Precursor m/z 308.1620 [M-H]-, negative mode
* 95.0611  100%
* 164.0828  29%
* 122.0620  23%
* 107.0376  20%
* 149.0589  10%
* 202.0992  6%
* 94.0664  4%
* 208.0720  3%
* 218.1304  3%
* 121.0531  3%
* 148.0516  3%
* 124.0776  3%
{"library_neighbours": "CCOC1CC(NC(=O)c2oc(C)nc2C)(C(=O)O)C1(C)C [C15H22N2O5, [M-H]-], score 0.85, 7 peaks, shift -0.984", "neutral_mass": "309.1689", "formula": "C15H23N3O4", "fragments": "164.0828 C8H10N3O-; 122.0620 C7H8NO-; 95.0611 C5H7N2-", "smiles": "CCOC1CC(NC(=O)c2cc(C)nn2C)(C(=O)O)C1(C)C", "instrument": "Bruker timsTOF Pro 2", "collision_energy": "40 eV", "ccs": "180.9"}
